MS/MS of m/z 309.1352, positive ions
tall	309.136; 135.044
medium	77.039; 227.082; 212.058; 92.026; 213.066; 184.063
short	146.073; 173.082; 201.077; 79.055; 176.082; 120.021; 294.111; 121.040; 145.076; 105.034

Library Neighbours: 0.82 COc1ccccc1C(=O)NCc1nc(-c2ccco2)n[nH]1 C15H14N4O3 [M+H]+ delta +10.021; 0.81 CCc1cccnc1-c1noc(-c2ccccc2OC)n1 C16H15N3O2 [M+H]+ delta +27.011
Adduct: [M+H]+
Formula: C17H16N4O2
Groups: amide, methoxy, benzene ring, pyridine, pyrazole
Smiles: COc1ccccc1C(=O)Nc1cnccc1-n1cc(C)cn1
Instrument: Bruker timsTOF Pro 2
Collision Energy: stepped 20/40/60 eV
Ccs: 173.1
